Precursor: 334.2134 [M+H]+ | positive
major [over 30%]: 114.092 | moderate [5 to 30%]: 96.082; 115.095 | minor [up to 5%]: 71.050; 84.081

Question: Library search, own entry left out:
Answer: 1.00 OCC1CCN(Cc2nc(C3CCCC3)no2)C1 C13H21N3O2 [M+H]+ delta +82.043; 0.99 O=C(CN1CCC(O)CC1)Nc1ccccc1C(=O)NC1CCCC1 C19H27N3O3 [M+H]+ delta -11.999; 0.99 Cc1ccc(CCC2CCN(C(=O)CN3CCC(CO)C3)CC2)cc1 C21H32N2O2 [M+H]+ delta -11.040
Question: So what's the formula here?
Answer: C18H27N3O3
Question: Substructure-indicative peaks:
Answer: 84.081 = tetrahydropyridinium (piperidine type)
Question: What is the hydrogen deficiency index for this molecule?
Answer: 7
Question: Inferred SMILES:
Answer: CC(C)CNC(=O)c1ccccc1NC(=O)CN1CCC(O)CC1
Question: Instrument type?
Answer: Bruker timsTOF Pro 2
Question: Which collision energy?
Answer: 60 eV
Question: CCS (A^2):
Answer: 190.0
